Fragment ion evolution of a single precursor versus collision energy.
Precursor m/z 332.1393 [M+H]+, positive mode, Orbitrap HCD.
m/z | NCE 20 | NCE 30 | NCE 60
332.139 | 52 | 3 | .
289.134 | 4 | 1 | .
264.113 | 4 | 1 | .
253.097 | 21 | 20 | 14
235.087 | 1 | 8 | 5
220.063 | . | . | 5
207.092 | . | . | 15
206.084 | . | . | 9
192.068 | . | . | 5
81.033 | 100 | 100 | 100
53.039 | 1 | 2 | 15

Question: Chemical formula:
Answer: C20H17N3O2
Question: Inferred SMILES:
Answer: Cc1ccc(-c2c(C(=O)NCc3ccco3)nc3ccccn23)cc1
Question: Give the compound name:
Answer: N-[(FURAN-2-YL)METHYL]-3-(4-METHYLPHENYL)IMIDAZO[1,2-A]PYRIDINE-2-CARBOXAMIDE
